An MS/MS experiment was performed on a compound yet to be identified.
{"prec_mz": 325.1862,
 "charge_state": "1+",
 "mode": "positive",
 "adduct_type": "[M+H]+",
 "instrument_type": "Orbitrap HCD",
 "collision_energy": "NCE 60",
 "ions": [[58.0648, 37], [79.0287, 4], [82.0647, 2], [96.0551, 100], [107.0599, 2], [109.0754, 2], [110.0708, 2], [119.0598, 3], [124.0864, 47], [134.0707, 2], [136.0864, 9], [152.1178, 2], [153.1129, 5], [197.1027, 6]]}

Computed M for [M+H]+: 325.1862 - 1.0073 = 324.1789
12 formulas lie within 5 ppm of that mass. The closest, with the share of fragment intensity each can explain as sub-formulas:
C9H25N8O3P +0.6 ppm, 89%
C16H25FN4S +1.6 ppm, 97%
C15H24N4O4 -2.6 ppm, 100%
C13H23F3N4O2 +5.0 ppm, 89%
Result: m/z 197.1027 explained (C8H13N4O2+, C15H24N4O4); not explained (C16H25FN4S).
Record: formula C15H24N4O4; mass accuracy -2.6 ppm; RDBE 6; chosen by fragment support.
With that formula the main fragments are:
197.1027 C8H13N4O2+, loss of C7H12O2
136.0864 C7H10N3+, loss of C8H15NO4
124.0864 C6H10N3+, loss of C9H15NO4
96.0551 C4H6N3+, loss of C11H19NO4
58.0648 C3H8N+, loss of C12H17N3O4
Annotation: CCOC(=O)n1nc(N)c2c1C(C)(C)N(C(=O)OC(C)(C)C)C2, C15H24N4O4
Structural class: Organoheterocyclic compounds > Pyrrolopyrazoles
